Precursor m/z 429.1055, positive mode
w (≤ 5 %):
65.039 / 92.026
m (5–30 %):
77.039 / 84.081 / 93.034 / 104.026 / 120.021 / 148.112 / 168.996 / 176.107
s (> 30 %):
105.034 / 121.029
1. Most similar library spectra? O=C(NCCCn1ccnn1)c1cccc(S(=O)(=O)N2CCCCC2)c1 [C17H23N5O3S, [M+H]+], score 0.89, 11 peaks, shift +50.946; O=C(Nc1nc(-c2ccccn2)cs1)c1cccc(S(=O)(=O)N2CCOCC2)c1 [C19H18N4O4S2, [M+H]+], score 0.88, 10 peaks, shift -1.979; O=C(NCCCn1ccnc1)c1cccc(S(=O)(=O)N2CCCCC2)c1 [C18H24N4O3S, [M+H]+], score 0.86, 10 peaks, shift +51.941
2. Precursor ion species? [M+H]+
3. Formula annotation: C20H20N4O3S2
4. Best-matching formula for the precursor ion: C20H21N4O3S2+
5. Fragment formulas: 168.996 C7H5O3S+, 105.034 C7H5O+, 77.039 C6H5+
6. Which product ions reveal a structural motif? 105.034 = benzoyl; 84.081 = tetrahydropyridinium (piperidine type); 77.039 = phenyl
7. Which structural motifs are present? amide; sulfonamide; benzene ring; pyridine; piperidine; thiazole
8. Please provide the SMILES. O=C(Nc1nc(-c2ccccn2)cs1)c1cccc(S(=O)(=O)N2CCCCC2)c1
9. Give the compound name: 3-(piperidine-1-sulfonyl)-N-[4-(pyridin-2-yl)-1,3-thiazol-2-yl]benzamide
10. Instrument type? Bruker timsTOF Pro 2
11. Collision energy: 60 eV
12. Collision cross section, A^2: 198.6
